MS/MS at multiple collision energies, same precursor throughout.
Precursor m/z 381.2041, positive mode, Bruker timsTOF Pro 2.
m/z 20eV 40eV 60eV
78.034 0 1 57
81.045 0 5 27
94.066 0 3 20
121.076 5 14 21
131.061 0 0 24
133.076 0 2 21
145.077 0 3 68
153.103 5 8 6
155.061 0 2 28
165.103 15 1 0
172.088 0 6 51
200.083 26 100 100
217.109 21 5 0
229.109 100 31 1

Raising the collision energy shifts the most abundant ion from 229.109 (C12H13N4O+) to 200.083 (C11H10N3O+).
Q: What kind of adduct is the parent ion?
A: [M+H]+
Q: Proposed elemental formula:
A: C20H24N6O2
Q: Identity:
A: rac-5-ethyl-N-{[(2R,3S)-2-(1H-pyrazol-4-yl)oxan-3-yl]methyl}-1-(pyridin-2-yl)-1H-pyrazole-4-carboxamide
Q: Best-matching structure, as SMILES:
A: CCc1c(C(=O)NCC2CCCOC2c2cn[nH]c2)cnn1-c1ccccn1
